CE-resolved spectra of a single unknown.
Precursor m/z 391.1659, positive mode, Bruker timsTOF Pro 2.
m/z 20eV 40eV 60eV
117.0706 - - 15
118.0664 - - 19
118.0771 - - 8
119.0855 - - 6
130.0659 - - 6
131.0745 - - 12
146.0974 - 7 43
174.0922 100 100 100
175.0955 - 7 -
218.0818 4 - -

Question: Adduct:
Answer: [M+H]+
Question: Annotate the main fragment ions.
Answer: 174.0922 C11H12NO+, 146.0974 C10H12N+, 131.0745 C9H9N+, 118.0664 C8H8N+, 117.0706 C9H9+
Question: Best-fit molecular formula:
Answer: C23H22N2O4
Question: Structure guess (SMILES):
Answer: CC(NC(=O)c1occc1COc1ccccc1)c1ccc2c(c1)CC(=O)N2C
